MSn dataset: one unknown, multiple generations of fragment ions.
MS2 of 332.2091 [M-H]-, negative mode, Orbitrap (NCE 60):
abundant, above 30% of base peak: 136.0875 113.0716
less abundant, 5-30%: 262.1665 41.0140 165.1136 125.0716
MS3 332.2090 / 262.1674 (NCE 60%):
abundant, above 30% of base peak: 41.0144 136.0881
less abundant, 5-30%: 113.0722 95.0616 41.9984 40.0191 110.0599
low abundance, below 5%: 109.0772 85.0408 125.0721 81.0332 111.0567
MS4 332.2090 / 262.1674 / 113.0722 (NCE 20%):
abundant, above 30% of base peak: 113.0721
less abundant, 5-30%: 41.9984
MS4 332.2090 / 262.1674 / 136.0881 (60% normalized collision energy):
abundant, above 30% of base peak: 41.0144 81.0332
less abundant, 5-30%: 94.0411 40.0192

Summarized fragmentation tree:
C17H26N5O2-, minus C4H6O gives C13H20N5O-, minus C8H11N3 gives C5H9N2O-
C17H26N5O2-, minus C4H6O gives C13H20N5O-, minus C6H10N2O gives C7H10N3-
formula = C17H27N5O2
smiles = CCCC(=O)N1CCCC1C(=O)NCc1nnc2n1CCCCC2
